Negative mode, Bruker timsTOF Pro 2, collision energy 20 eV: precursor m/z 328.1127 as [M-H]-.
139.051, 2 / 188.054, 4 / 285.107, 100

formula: C17H19N3O2S
neutral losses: CHNO (isocyanic acid) to 285.107
rdbe: 10
smiles: Cc1ccsc1-c1cccc(NC(=O)C2CCCN2C(N)=O)c1
